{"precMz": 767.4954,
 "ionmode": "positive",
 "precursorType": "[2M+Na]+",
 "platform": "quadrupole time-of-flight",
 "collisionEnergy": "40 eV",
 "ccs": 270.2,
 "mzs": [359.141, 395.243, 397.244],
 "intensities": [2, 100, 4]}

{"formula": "C21H32N4O2", "fragments": "395.243 C21H32N4NaO2+"}
